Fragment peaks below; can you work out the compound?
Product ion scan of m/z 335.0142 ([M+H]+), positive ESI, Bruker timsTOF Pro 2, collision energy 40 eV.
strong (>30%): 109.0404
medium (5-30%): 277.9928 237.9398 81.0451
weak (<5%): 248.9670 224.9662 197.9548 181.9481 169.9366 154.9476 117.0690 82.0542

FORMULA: C13H11BrN4O2
NAME: 3-(5-bromo-2-methoxyphenyl)-5-(1-methyl-1H-pyrazol-5-yl)-1,2,4-oxadiazole
SMILES: COc1ccc(Br)cc1-c1noc(-c2ccnn2C)n1
